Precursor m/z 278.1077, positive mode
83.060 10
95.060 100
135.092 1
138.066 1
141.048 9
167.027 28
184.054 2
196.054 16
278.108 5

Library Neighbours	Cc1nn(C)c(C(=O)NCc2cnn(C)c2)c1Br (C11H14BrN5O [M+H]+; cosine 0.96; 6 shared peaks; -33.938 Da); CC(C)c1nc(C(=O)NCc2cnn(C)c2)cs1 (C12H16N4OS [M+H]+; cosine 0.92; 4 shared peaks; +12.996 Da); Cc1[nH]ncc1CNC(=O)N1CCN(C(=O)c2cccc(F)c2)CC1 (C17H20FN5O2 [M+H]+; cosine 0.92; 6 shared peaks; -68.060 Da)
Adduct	[M+H]+
Candidate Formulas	C12H15N5OS (+2.5 ppm), C7H10F3N9 (-2.5 ppm), C11H20ClN3OS (-4.1 ppm); 14 CHNOPSFCl formulas within 5 ppm
Formula	C12H15N5OS
Smiles	Cn1nccc1CNC(=O)c1cnc(NC2CC2)s1
Instrument	Orbitrap ID-X
Collision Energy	30% (normalized)
